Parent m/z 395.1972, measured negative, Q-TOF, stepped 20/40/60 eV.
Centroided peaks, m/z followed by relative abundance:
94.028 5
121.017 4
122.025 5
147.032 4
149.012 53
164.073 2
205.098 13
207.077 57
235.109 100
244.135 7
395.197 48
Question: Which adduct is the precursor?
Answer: [M-H]-
Question: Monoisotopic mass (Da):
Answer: 396.2049
Question: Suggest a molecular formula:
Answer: C23H28N2O4
Question: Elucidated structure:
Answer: CCN(CC(=O)Nc1ccc2c(c1)OCCO2)C(=O)CCc1ccc(C)cc1C
Question: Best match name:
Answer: N-{[(2,3-dihydro-1,4-benzodioxin-6-yl)carbamoyl]methyl}-3-(2,4-dimethylphenyl)-N-ethylpropanamide
